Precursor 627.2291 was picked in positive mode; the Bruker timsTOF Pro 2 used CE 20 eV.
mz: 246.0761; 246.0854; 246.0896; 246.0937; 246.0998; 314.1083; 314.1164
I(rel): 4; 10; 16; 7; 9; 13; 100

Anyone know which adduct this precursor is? [2M+H]+. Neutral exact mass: 313.1096. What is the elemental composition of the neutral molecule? C13H19N3O4S. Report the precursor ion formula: C26H39N6O8S2+. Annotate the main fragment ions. 314.1164 C13H20N3O4S+; 246.0896 C9H16N3O3S+. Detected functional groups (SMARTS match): lactam; sulfonamide; piperazine; pyrrolidine; furan. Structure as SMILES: S(=O)(=O)(N1CCNC(=O)C1C)N1CCCC1c1ccco1.
